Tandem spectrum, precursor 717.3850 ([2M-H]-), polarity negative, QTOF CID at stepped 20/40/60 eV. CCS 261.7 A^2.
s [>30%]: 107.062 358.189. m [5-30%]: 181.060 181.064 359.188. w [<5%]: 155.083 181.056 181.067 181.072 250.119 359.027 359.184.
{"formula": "C18H25N5O3", "groups": "urea; pyridine", "smiles": "c1cc(NC(=O)NC(c2nc(C(C)C)no2)C2CCOCC2)c(C)cn1"}
